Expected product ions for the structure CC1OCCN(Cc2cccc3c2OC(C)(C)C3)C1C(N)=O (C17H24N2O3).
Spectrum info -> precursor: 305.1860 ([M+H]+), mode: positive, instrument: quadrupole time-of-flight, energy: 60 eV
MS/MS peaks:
mz,intensity
91.055,100
119.050,68
105.071,21
161.097,15
128.063,8
133.066,5
103.055,4
117.071,4
79.055,4
146.073,4
77.039,4
133.101,3
Ion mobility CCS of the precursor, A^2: 168.6
